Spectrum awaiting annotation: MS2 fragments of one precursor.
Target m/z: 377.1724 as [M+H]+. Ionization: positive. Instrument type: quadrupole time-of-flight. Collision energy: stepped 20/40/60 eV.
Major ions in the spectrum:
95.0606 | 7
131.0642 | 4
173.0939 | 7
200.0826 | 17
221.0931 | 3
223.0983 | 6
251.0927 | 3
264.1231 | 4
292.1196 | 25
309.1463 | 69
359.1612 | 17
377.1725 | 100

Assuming [M+H]+, what neutral mass results? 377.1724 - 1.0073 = 376.1651 Da.
Formula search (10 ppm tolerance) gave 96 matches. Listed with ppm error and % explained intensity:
C11H22FN10O2P +0.6 ppm, 100%
C20H20N6O2 +0.9 ppm, 97%
C18H25N4O3P -3.5 ppm, 95%
Tie-break: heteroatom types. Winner C20H20N6O2 (+0.9 ppm, RDBE 14); runner-up C11H22FN10O2P needs more element kinds.
Taking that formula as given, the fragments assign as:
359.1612 C20H19N6O+, loss of water (H2O)
309.1463 C16H17N6O+, loss of C4H4O
292.1196 C16H14N5O+, loss of C4H7NO
264.1231 C15H14N5+, loss of C5H7NO2
223.0983 C13H11N4+, loss of C7H10N2O2
200.0826 C11H10N3O+, loss of C9H11N3O
95.0606 C5H7N2+, loss of C15H14N4O2
Putative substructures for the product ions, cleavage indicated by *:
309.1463 *Nc1ccc(NC(=O)c2ccc(-n3nc(C)cc3C)nc2)cn1
292.1196 *c1ccc(NC(=O)c2ccc(-n3nc(C)cc3C)nc2)cn1
200.0826 *C(=O)c1ccc(-n2nc(C)cc2C)nc1
95.0606 *n1nc(C)cc1C
Result: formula C20H20N6O2, SMILES c1(-n2nc(C)cc2C)ccc(C(=O)Nc2ccc(NC(=O)C3CC3)nc2)cn1
